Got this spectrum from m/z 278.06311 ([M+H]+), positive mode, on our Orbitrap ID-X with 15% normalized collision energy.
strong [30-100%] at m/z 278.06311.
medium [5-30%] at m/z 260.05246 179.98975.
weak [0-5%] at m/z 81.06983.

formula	C9H15N3O3S2
precursor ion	C9H16N3O3S2+
neutral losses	H2O (water) to 260.05246
smiles	NS(=O)(=O)c1cnc(NC2CCCC(O)C2)s1
